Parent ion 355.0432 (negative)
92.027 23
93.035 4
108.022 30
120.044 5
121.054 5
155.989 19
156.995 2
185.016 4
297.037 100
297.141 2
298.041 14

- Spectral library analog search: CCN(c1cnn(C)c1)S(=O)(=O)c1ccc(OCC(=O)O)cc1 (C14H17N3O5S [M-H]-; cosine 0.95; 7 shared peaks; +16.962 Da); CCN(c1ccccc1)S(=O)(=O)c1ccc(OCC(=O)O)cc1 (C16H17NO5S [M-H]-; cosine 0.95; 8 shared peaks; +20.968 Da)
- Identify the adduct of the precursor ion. [M-H]-
- Formulas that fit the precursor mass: C22H12O3S (-0.7 ppm), C14H16N2O5S2 (+1.2 ppm), C11H13Cl2F3N6 (-7.3 ppm), C13H9N8O3P (-8.6 ppm); 155 CHNOPSFCl formulas within 10 ppm
- Which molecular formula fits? C14H16N2O5S2
- Functional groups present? carboxylic acid, sulfonamide, benzene ring, thiazole
- Identity: 2-(4-{methyl[(4-methyl-1,3-thiazol-5-yl)methyl]sulfamoyl}phenoxy)acetic acid
- Annotation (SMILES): Cc1ncsc1CN(C)S(=O)(=O)c1ccc(OCC(=O)O)cc1
- Instrument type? Bruker timsTOF Pro 2
- Which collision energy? 20/40/60 eV combined
- Collision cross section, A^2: 173.3
